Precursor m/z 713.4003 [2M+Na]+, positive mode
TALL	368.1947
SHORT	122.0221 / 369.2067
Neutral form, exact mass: 345.2052
Determine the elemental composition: C19H27N3O3
What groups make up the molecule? amide, tertiary amine, benzene ring, morpholine, pyrrolidine
Best-matching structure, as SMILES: O=C(NCCC(=O)N1CCOCC1)C1CCCN1Cc1ccccc1
Which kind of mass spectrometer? Bruker timsTOF Pro 2
Which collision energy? 60 eV
CCS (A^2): 268.6
